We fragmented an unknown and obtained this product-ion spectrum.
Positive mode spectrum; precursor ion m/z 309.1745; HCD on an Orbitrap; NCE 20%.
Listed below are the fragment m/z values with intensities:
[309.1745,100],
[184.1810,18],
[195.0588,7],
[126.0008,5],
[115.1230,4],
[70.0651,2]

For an [M+H]+ ion, the uncharged species has mass 309.1745 - 1.0073 = 308.1672 Da.
We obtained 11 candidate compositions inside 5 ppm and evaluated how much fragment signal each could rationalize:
C15H24N4OS +0.5 ppm, 100%
C14H26ClFN2O2 +1.8 ppm, 36%
C13H26FN2O3P +2.3 ppm, 36%
C12H25FN4O2S -3.3 ppm, 68%
C12H22F2N4O3 +4.0 ppm, 68%
The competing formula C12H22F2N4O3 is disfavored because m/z 195.0588, explained by C15H24N4OS as C9H11N2OS+, is not a subformula ion of it.
Record: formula C15H24N4OS; mass accuracy +0.5 ppm; RDBE 6; chosen by fragment support.
Key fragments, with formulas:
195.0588 C9H11N2OS+, loss of C6H14N2
184.1810 C10H22N3+, loss of C5H3NOS
126.0008 C5H4NOS+, loss of C10H21N3
115.1230 C6H15N2+, loss of C9H10N2OS
So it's n1csc(CC(=O)N2CCC(N3CCN(CC)CC3)C2)c1, which fits C15H24N4OS.
